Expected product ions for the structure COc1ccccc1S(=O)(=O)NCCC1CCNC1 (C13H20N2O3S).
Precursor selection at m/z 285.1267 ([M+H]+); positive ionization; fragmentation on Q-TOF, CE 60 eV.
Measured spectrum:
high (> 30 %) at m/z 77.039 [C6H5+].
mid (5–30 %) at m/z 79.055 [C6H7+]; 92.026 [C6H4O+]; 95.050 [C6H7O+]; 96.082 [C6H10N+]; 98.097 [C6H12N+].
